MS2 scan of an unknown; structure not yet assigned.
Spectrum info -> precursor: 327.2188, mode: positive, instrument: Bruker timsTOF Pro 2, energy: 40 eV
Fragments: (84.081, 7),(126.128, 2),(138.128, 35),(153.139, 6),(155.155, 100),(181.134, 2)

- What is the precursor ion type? [M+H]+
- How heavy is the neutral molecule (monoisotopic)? 326.2107
- formula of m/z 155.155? C9H19N2+
- The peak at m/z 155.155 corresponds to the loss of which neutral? C10H8N2O
- Which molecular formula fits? C19H26N4O
- Which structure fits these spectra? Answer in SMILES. CCC1CN2CCCC2CN1C(=O)NCCc1cccc(C#N)c1
- Compound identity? N-[2-(3-cyanophenyl)ethyl]-3-ethyl-octahydropyrrolo[1,2-a]pyrazine-2-carboxamide
